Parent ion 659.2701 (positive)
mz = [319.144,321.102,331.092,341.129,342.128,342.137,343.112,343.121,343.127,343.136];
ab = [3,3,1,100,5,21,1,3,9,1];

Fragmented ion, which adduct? [2M+Na]+. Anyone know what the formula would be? C17H22N2O2S. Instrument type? Bruker timsTOF Pro 2. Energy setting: 20 eV. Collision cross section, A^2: 251.6.
